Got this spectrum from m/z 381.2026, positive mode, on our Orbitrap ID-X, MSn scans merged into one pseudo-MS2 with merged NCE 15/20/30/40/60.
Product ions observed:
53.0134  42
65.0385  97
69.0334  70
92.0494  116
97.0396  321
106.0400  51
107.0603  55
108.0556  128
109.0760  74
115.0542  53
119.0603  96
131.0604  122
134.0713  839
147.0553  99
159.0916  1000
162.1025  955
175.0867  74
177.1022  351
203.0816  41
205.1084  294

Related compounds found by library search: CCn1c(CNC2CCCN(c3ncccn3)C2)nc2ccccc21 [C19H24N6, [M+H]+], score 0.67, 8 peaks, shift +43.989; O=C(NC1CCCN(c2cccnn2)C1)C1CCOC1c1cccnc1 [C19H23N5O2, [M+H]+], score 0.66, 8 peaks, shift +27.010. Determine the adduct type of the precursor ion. [M+H]+. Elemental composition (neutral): C20H24N6O2. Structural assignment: O=C(Nc1ccccc1N1CCCC1=O)NC1CCCN(c2ncccn2)C1.
